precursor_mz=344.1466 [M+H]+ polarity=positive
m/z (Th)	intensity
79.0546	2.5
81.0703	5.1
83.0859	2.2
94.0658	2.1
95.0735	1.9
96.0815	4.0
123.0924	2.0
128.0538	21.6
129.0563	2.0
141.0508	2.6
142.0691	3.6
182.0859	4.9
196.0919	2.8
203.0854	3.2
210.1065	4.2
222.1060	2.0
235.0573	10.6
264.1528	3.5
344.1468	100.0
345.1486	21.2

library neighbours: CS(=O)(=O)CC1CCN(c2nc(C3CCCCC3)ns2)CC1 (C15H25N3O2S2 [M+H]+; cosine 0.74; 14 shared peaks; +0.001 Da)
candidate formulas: C7H18F5N7O3 (+0.6 ppm), C15H25N3O2S2 (+1.5 ppm), C15H22FN3O3S (+8.0 ppm); 55 CHNOPSFCl formulas within 10 ppm
formula: C15H25N3O2S2
fragments: 210.1065 C10H16N3S+; 128.0538 C6H10NS+; 81.0703 C6H9+
smiles: CS(=O)(=O)CC1CCCN(c2nc(C3CCCCC3)ns2)C1
instrument: Bruker timsTOF Pro 2
collision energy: 20/40/60 eV combined
ccs: 178.1
